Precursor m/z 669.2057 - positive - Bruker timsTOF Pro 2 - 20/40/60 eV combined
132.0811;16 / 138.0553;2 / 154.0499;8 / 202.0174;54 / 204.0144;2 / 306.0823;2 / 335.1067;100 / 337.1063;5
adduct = [2M+H]+
neutral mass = 334.0987
formula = C16H18N2O4S
fragments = 202.0174 C7H8NO4S+; 132.0811 C9H10N+
smiles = CCn1cc(S(=O)(=O)N2CCc3ccccc3C2)cc1C(=O)O
